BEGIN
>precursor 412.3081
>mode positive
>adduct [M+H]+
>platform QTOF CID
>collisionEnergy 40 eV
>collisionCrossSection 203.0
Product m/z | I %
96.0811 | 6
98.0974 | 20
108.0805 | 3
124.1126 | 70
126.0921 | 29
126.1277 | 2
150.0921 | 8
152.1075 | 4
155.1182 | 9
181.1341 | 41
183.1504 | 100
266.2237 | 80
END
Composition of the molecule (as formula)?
C24H37N5O
Give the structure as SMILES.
Cn1c(CCN2CCC(C(=O)NCCCN3CCCCC3)CC2)nc2ccccc21
